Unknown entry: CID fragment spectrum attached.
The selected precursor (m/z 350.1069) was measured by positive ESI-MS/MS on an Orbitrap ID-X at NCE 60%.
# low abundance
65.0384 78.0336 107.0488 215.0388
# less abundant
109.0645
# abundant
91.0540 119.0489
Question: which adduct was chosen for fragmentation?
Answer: [M+H]+
Question: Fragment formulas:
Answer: 215.0388 C10H7N4S+, 119.0489 C8H7O+, 91.0540 C7H7+
Question: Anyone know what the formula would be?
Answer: C18H15N5OS
Question: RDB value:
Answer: 14
Question: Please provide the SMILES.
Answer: Cc1ccccc1C(=O)NCc1nnc2ccc(-c3ccsc3)nn12
